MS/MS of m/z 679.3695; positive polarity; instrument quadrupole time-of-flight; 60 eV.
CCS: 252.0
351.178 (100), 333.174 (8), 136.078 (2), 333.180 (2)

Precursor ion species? [2M+Na]+
What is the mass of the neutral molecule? 328.1899
Determine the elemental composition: C18H24N4O2
SMILES: CCC(C(=O)NCc1nc2cccc(C)c2n1C)N1CCCC1=O
Compound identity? N-[(1,7-dimethyl-1H-1,3-benzodiazol-2-yl)methyl]-2-(2-oxopyrrolidin-1-yl)butanamide
